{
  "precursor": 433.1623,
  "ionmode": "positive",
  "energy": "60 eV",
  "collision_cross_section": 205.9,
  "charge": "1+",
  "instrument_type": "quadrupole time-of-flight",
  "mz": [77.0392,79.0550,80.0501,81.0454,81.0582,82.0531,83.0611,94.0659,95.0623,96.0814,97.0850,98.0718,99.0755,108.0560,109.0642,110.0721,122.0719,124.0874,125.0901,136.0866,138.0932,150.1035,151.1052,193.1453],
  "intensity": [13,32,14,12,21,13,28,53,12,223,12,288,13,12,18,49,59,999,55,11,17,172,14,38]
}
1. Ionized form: [M+H]+
2. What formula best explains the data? C20H22F2N6OS
3. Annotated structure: CC(C(=O)Nc1nc(-c2ccc(F)c(F)c2)cs1)N1CCN(c2nccn2C)CC1
4. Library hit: N-[4-(3,4-difluorophenyl)-1,3-thiazol-2-yl]-2-[4-(1-methyl-1H-imidazol-2-yl)piperazin-1-yl]propanamide
